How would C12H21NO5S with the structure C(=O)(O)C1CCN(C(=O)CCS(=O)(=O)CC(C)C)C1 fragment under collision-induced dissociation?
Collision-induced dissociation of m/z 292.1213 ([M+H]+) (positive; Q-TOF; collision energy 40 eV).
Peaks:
msms = [
    (116.071,100),
    (98.061,93),
    (87.027,32),
    (170.082,30),
    (105.038,28),
    (110.061,27),
    (152.072,18),
    (70.066,17),
    (85.012,6),
    (142.051,4),
    (124.076,4),
    (102.986,3),
    (73.029,3),
    (114.055,3)
]
